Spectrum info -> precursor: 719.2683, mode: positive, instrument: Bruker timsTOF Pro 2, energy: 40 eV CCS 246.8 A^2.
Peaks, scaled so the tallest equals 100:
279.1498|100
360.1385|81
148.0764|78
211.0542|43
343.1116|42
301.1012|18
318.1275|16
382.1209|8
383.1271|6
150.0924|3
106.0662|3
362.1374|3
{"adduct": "[2M+H]+", "neutral_mass": "359.1304", "precursor_ion": "C36H43N6O6S2+", "fragments": "279.1498 C18H19N2O+; 148.0764 C9H10NO+", "formula": "C18H21N3O3S", "rdbe": "10", "groups": "amide; aniline nitrogen; sulfonamide; benzene ring", "name": "N-{3-[(7-sulfamoyl-1,2,3,4-tetrahydroquinolin-1-yl)methyl]phenyl}acetamide", "smiles": "C(c1cccc(NC(C)=O)c1)N1CCCc2ccc(S(N)(=O)=O)cc21"}
